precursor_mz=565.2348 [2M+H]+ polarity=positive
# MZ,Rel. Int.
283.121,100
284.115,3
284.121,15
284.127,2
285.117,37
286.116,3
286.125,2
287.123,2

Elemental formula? C14H19ClN2O2. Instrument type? Bruker timsTOF Pro 2. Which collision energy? 20 eV. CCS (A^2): 231.9.
